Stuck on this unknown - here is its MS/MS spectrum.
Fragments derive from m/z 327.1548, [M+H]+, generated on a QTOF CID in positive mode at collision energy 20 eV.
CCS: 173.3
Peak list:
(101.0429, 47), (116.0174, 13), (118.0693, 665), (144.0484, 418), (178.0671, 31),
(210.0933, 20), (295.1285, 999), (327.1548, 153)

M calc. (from [M+H]+): 327.1548 - 1.0073 = 326.1475 Da
Mass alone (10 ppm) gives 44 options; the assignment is C16H23FN2O2S, error +3.4 ppm, RDBE 6.
Product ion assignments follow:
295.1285 C15H20FN2OS+, loss of methanol (CH4O)
178.0671 C10H9FNO+, loss of C6H15NOS
118.0693 C5H12NS+, loss of C11H12FNO2
101.0429 C5H9S+, loss of C11H15FN2O2
Fragmentation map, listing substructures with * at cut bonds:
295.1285 *C(c1ccccc1F)C(C)NC(=O)N1CCCSCC1
178.0671 *C(=O)NC(C)C(*)c1ccccc1F
118.0693 *N1CCCSCC1
101.0429 *CCCSCC*
Output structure COC(c1ccccc1F)C(C)NC(=O)N1CCCSCC1, formula C16H23FN2O2S.
